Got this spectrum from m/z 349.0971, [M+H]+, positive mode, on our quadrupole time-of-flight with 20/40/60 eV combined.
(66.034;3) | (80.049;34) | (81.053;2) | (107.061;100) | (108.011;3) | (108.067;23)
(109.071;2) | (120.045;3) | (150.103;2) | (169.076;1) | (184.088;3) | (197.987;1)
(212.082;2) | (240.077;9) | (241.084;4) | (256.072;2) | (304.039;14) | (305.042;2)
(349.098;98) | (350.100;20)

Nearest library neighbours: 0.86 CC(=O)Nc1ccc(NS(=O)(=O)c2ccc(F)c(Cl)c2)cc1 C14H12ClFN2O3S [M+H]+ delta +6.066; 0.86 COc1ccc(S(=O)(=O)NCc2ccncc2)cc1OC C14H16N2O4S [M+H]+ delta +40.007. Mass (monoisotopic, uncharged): 348.0892. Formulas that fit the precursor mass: C15H16N4O4S (+1.7 ppm), C7H16Cl2F2N10 (-1.8 ppm), C10H11F3N8O3 (-2.3 ppm), C21H11F3N2 (+6.9 ppm); 107 CHNOPSFCl formulas within 10 ppm. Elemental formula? C15H16N4O4S. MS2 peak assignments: 304.039 C13H10N3O4S+; 240.077 C13H10N3O2+; 107.061 C6H7N2+. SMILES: Cc1cnc(Cn2c(=O)oc3cc(S(=O)(=O)N(C)C)ccc32)cn1.
